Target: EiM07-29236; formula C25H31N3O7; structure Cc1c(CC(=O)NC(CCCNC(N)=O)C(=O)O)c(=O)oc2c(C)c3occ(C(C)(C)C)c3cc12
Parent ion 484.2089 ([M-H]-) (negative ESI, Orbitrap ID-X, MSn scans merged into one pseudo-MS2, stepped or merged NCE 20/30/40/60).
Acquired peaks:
'41.998','5' = CNO-
'131.082','100' = C5H11N2O2-
'174.087','6'
'225.091','5' = C15H13O2-
'226.099','3'
'227.070','3' = C14H11O3-
'239.107','4' = C16H15O2-
'241.122','21' = C16H17O2-
'255.138','5' = C17H19O2-
'283.133','35' = C18H19O3-
